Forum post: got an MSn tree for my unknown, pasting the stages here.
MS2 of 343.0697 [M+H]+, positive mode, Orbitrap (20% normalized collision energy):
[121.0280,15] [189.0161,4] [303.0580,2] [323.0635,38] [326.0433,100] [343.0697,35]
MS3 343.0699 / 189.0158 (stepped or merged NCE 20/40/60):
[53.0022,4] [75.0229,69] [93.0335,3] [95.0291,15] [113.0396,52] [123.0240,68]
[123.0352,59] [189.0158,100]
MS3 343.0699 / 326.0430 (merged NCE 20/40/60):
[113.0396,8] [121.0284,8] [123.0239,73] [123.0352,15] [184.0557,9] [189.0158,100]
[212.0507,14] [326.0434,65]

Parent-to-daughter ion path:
C15H11F4N2O3+, minus C7H7FN2O gives C8H4F3O2+
C15H11F4N2O3+, minus H3N gives C15H8F4NO3+
Question: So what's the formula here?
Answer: C15H10F4N2O3
Question: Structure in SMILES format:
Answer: c1cccc(OC(F)(F)F)c1C(=O)Nc1ccc(F)c(C(N)=O)c1
